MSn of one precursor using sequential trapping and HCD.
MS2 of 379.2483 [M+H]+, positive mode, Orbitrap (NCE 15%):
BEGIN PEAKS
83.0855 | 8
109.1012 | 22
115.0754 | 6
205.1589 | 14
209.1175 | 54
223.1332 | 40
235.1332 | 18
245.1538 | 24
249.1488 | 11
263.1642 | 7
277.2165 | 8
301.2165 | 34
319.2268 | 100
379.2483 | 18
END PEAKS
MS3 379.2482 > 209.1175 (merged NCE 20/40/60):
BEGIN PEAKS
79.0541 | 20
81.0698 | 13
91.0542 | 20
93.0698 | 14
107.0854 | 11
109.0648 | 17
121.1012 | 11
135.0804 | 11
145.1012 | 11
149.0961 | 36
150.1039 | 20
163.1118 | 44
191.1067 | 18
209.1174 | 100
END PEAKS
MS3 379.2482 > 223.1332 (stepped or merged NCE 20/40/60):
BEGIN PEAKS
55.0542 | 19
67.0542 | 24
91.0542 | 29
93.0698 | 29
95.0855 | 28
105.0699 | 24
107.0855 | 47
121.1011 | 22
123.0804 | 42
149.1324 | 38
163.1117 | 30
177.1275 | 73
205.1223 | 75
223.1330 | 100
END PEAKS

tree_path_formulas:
C22H35O5+ -(C10H18O2)-> C12H17O3+
C22H35O5+ -(C9H16O2)-> C13H19O3+
Question: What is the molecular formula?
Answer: C22H34O5
Question: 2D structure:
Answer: CC(=O)OC1C(=O)C(C)=C(CCC(C)CC(=O)O)C2(C)CCCC(C)(C)C12
